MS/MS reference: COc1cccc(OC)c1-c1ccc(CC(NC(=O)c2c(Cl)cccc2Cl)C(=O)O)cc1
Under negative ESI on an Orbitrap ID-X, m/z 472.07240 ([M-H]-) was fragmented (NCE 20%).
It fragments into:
144.96166 (16), 227.10741 (9), 283.09680 (26), 298.10754 (3), 326.10233 (60), 392.10452 (3), 472.07089 (100)
